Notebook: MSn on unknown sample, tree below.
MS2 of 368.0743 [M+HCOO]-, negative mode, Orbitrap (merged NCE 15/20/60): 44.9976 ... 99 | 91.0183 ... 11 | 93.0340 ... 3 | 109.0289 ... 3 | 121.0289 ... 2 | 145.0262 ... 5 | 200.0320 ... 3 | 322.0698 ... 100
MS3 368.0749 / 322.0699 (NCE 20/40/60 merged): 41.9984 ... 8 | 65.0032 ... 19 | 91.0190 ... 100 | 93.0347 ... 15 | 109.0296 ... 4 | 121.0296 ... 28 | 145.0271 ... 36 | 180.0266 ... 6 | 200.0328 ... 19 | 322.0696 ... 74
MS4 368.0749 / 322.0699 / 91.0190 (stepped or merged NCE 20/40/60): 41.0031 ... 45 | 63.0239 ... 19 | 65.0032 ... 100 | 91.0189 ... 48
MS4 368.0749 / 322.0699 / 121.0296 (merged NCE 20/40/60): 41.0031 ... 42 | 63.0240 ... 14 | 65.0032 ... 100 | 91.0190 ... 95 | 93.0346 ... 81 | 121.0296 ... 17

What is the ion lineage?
C17H13F3NO5-, minus CH2O2 gives C16H11F3NO3-, minus C10H8F3NO2 gives C6H3O-
C17H13F3NO5-, minus CH2O2 gives C16H11F3NO3-, minus C9H6F3NO gives C7H5O2-
Question: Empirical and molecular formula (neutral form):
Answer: C16H12F3NO3
Question: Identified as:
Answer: N-[3-(trifluoromethyl)benzyl]-1,3-benzodioxole-5-carboxamide
Question: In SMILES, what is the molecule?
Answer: O=C(NCc1cccc(C(F)(F)F)c1)c1ccc2c(c1)OCO2
